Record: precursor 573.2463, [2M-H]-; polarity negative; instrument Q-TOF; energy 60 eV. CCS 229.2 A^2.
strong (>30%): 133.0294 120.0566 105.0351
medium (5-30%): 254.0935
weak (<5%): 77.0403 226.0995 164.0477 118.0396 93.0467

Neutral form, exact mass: 287.1270. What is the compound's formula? C15H17N3O3. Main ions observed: 133.0294 C8H5O2-, 120.0566 C6H6N3-, 105.0351 C7H5O-. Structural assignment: COC(C(=O)N1CCc2[nH]ncc2C1)c1ccc(O)cc1. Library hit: 2-(4-hydroxyphenyl)-2-methoxy-1-{1H,4H,5H,6H,7H-pyrazolo[4,3-c]pyridin-5-yl}ethan-1-one.
